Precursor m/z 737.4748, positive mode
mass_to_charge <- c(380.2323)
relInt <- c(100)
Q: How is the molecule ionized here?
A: [2M+Na]+
Q: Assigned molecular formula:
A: C21H31N3O2
Q: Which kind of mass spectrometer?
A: Bruker timsTOF Pro 2
Q: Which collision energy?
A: 20/40/60 eV combined
Q: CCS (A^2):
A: 265.8
